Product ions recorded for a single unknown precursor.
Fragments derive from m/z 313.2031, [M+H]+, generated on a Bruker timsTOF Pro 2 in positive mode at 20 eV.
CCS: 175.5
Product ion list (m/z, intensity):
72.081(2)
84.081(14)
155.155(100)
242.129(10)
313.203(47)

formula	C18H24N4O
smiles	N#Cc1cccc(CNC(=O)N2CCCC2CN2CCCC2)c1
